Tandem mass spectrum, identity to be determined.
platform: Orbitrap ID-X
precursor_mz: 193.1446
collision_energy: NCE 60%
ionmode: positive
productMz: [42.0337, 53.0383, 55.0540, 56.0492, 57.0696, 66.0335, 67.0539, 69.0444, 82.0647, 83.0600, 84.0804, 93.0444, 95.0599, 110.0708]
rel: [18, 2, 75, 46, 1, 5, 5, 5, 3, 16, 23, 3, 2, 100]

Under [M+H]+, neutral M equals 193.1446 - 1.0073 = 192.1373 Da.
Formula: C10H16N4 | error -0.9 ppm | RDBE 5 | only hit within 5 ppm
MS2 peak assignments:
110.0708 C5H8N3+, loss of C5H9N
84.0804 C5H10N+, loss of C5H7N3; tetrahydropyridinium (piperidine type)
83.0600 C4H7N2+, loss of C6H10N2
69.0444 C3H5N2+, loss of C7H12N2
67.0539 C5H7+, loss of C5H10N4
66.0335 C4H4N+, loss of C6H13N3
56.0492 C3H6N+, loss of C7H11N3
55.0540 C4H7+, loss of C6H10N4
42.0337 C2H4N+, loss of C8H13N3
Verdict: Cc1cc(NC2CCNCC2)ncn1 (formula C10H16N4).
